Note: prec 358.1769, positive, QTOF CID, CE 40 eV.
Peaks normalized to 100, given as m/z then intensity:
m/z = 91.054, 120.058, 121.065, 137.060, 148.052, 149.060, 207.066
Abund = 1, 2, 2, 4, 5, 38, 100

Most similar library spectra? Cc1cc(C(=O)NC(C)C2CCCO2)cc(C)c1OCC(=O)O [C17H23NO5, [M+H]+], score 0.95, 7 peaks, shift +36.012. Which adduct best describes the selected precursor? [M+H]+. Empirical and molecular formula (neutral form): C19H23N3O4. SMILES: C1(n2cccn2)CCCN(C(=O)c2cc(C)c(OCC(=O)O)c(C)c2)C1. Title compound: 2-{2,6-dimethyl-4-[3-(1H-pyrazol-1-yl)piperidine-1-carbonyl]phenoxy}acetic acid.
